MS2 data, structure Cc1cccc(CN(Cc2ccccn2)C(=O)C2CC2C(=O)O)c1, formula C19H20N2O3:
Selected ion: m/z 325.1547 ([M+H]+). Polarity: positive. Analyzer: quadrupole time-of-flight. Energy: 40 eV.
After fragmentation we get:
# Strong
105.071
# Medium
79.055,103.055
# Weak
77.040
